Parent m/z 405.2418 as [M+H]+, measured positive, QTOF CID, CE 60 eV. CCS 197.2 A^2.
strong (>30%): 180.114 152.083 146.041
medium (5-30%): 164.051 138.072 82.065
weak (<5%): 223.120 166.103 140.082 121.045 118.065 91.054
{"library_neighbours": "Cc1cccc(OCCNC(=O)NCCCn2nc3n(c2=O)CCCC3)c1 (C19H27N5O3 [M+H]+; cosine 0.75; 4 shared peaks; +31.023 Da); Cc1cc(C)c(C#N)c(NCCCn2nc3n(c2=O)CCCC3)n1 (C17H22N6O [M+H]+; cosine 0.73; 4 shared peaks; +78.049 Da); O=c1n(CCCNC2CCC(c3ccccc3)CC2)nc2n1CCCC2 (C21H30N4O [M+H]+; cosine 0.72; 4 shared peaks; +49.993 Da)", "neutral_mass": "404.2336", "formula": "C20H29FN6O2", "smiles": "CN(C)C(CNC(=O)NCCCn1nc2n(c1=O)CCCC2)c1cccc(F)c1"}
